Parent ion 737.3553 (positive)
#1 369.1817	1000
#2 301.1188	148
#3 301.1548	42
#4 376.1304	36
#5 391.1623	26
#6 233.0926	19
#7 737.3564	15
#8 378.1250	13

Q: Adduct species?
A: [2M+H]+
Q: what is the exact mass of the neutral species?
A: 368.1736
Q: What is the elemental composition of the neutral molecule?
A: C21H24N2O4
Q: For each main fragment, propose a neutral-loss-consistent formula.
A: 369.1817 C21H25N2O4+, 301.1548 C17H21N2O3+, 301.1188 C16H17N2O4+
Q: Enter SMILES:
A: O=C(Nc1ccccc1OC1CCCC1)C1CC(=O)N(Cc2ccco2)C1
Q: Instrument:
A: Bruker timsTOF Pro 2
Q: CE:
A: 20 eV
Q: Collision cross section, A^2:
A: 270.8
